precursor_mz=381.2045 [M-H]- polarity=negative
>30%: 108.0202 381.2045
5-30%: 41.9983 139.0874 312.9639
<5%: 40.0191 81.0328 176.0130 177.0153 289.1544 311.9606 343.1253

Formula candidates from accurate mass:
C20H26N6O2 (+0.1 ppm), C17H30ClF3N4 (+1.7 ppm), C18H36FO3PS (+2.9 ppm); 28 CHNOPSFCl formulas within 5 ppm
Molecular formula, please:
C20H26N6O2
Any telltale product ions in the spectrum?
41.9983 = cyanate
Can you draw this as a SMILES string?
O=C(Nc1cnn(Cc2ccncc2)c1)C1CCCN(C(=O)N2CCCC2)C1
Instrument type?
Orbitrap ID-X, MSn scans merged into one pseudo-MS2
Which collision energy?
stepped or merged NCE 20/40/45/60
